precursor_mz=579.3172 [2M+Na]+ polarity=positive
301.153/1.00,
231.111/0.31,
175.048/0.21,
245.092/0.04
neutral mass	278.1630
formula	C15H22N2O3
fragments	301.153 C15H22N2NaO3+, 231.111 C11H16N2NaO2+, 175.048 C7H8N2NaO2+
smiles	CC(C)(C)n1nc(C(=O)OC2CCOC2)cc1C1CC1
instrument	Bruker timsTOF Pro 2
collision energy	60 eV
ccs	250.9
